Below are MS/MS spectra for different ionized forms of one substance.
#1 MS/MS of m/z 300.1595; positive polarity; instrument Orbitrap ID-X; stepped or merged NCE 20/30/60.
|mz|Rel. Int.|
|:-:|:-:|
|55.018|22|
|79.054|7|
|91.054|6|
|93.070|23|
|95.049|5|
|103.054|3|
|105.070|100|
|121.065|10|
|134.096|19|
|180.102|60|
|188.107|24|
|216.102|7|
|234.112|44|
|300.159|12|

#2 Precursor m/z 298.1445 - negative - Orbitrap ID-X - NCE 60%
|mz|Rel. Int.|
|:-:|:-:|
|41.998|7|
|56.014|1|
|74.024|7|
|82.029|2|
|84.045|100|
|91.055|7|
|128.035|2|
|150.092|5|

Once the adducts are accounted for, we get 299.1522 from 300.1595 as [M+H]+, 299.1518 from 298.1445 as [M-H]-.
Formula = C18H21NO3
Fragments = from the [M+H]+ precursor, 234.112 C13H16NO3+, 188.107 C12H14NO+, 180.102 C10H14NO2+, 105.070 C8H9+, 93.070 C7H9+
Smiles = c1(CCN(CC(=O)O)C(=O)C2CC3C=CC2C3)ccccc1
